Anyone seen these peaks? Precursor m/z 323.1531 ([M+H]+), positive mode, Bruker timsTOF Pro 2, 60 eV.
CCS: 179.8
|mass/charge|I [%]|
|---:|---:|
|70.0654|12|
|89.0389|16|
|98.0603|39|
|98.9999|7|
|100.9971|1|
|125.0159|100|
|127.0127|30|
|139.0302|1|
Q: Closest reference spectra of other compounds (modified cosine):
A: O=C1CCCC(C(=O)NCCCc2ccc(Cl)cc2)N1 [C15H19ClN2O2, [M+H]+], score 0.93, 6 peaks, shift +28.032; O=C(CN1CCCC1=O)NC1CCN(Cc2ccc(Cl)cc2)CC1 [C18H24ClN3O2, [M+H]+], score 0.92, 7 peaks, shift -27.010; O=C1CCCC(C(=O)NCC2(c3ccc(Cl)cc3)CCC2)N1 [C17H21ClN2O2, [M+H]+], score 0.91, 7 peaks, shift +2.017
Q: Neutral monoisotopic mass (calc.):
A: 322.1448
Q: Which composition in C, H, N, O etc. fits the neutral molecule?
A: C17H23ClN2O2
Q: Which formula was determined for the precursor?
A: C17H24ClN2O2+
Q: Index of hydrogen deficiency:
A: 7
Q: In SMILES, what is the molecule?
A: CC(C)N(Cc1cccc(Cl)c1)C(=O)CC1CCCC(=O)N1
Q: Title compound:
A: N-[(3-chlorophenyl)methyl]-2-(6-oxopiperidin-2-yl)-N-(propan-2-yl)acetamide
